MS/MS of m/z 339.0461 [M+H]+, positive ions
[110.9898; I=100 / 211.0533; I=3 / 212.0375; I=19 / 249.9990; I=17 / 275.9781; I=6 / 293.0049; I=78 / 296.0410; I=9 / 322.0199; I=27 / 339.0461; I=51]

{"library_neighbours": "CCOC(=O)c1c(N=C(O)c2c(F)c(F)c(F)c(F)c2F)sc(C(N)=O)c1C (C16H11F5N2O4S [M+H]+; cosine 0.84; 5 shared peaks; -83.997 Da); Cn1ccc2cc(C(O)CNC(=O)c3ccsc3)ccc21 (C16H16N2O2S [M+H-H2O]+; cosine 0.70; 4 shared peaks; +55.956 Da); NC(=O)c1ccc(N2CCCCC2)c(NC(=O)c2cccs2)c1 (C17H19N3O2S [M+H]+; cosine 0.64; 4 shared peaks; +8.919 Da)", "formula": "C14H14N2O4S2", "fragments": "322.0199 C14H12NO4S2+, 293.0049 C12H9N2O3S2+, 110.9898 C5H3OS+", "smiles": "CCOC(=O)c1c(NC(=O)c2cccs2)sc(C(N)=O)c1C", "name": "ethyl 5-(aminocarbonyl)-4-methyl-2-[(2-thienylcarbonyl)amino]-3-thiophenecarboxylate", "instrument": "Orbitrap ID-X", "collision_energy": "NCE 20"}
